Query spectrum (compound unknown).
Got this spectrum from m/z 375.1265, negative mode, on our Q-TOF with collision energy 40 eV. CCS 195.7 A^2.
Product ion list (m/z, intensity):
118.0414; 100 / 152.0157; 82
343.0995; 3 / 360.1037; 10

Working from [M-H]-: M = 375.1265 + 1.0073 = 376.1338 Da.
Formula: C21H17FN4O2, +0.6 ppm, RDBE 15 (one of 121 candidates at 10 ppm).
Formulas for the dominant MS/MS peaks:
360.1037 C20H13FN4O2-, loss of a methyl radical (CH3)
152.0157 C7H3FNO2-, loss of C14H13N3
118.0414 C6H4N3-, loss of C15H12FNO2
Our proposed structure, COc1cc(F)ccc1NC(=O)c1ccc(Cn2nnc3ccccc32)cc1, matches the formula C21H17FN4O2.
